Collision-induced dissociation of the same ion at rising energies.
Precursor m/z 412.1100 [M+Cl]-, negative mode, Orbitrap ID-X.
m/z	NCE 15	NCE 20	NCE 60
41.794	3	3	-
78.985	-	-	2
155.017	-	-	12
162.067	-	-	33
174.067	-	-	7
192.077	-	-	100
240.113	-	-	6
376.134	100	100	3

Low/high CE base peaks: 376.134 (C18H22N3O4S-) / 192.077 (C9H10N3O2-).
{"formula": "C18H23N3O4S", "smiles": "CCc1ccc(S(C)(=O)=O)cc1C(=O)Nc1cc(C2CCOCC2)[nH]n1"}
